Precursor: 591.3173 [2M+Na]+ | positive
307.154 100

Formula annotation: C16H20N4O
Write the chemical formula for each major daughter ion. 307.154 C16H20N4NaO+
IHD? 9
Which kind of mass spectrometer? Bruker timsTOF Pro 2
Which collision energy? 20/40/60 eV combined
Collision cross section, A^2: 251.7
